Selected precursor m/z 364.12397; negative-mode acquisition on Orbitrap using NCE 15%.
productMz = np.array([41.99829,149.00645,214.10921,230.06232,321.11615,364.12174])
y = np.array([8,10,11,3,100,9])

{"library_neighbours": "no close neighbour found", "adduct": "[M-H]-", "neutral_mass": "365.1310", "formula": "C19H19N5OS", "groups": "amide, nitrile, thioether, benzene ring, pyridine", "smiles": "CCc1c(C#N)c(SC(C(N)=O)c2ccccc2)nc(N(C)C)c1C#N"}
